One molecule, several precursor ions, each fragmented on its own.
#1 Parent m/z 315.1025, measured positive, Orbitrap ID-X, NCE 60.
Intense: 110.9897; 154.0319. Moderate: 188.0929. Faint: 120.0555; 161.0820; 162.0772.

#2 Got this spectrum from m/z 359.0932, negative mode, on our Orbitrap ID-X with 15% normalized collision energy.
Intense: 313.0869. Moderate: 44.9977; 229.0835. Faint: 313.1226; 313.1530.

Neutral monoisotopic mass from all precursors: 314.0952 from 315.1025 as [M+H]+, 314.0950 from 359.0932 as [M+HCOO]-.
Question: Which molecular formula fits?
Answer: C14H14N6OS
Question: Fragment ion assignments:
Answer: from the [M+H]+ precursor, 188.0929 C9H10N5+; 162.0772 C7H8N5+; 154.0319 C7H8NOS+; 110.9897 C5H3OS+
Question: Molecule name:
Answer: N-(2-((6-(1H-pyrazol-1-yl)pyridazin-3-yl)amino)ethyl)thiophene-2-carboxamide
Question: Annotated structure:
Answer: O=C(NCCNc1ccc(-n2cccn2)nn1)c1cccs1
